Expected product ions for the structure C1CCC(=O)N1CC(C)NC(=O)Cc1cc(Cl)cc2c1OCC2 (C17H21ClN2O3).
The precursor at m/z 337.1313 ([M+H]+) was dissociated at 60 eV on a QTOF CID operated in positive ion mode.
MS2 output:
mass/charge | Height | Annotation
69.035 | 3 | C4H5O+
77.040 | 11 | C6H5+
98.061 | 4 | C5H8NO+
98.097 | 16 | C6H12N+
103.055 | 38 | C8H7+
104.063 | 13 | C8H8+
125.108 | 6 | C7H13N2+
126.092 | 100 | C7H12NO+
131.050 | 3 | C9H7O+
132.058 | 6 | 
139.032 | 72 | C8H8Cl+
167.027 | 76 | C9H8ClO+
Collision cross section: 180.1
